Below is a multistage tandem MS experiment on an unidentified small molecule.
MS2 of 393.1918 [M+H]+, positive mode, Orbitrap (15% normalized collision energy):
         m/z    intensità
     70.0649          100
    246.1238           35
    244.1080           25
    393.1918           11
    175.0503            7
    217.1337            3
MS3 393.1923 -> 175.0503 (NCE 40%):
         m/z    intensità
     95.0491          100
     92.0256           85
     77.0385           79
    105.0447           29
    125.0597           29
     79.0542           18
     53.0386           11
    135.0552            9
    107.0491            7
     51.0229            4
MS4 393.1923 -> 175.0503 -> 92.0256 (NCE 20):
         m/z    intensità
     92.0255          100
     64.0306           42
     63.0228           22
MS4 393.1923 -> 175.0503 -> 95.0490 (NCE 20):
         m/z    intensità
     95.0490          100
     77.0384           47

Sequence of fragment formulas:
C22H25N4O3+ -(C13H18N2O)-> C9H7N2O2+ -(C3H3N2O)-> C6H4O+
C22H25N4O3+ -(C13H18N2O)-> C9H7N2O2+ -(C3N2O)-> C6H7O+
- Anyone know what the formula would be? C22H24N4O3
- Compound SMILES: COc1cccc(-c2noc(C3CCCN3C(=O)Nc3cc(C)cc(C)c3)n2)c1
